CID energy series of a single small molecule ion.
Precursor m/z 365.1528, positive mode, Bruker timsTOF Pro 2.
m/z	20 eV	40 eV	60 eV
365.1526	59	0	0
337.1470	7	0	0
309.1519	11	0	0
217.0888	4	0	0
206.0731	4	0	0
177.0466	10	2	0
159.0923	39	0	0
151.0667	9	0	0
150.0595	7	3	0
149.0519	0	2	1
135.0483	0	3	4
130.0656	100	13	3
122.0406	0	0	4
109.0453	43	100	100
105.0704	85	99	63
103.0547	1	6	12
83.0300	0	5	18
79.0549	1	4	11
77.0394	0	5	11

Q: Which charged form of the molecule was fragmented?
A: [M+H]+
Q: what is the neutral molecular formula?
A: C19H17FN6O
Q: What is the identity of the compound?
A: 2-({3-[(3-fluorophenyl)methyl]-1,2,4-oxadiazol-5-yl}methyl)-5-[(4-methylphenyl)methyl]-2H-1,2,3,4-tetrazole
Q: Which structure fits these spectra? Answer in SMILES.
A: Cc1ccc(Cc2nnn(Cc3nc(Cc4cccc(F)c4)no3)n2)cc1
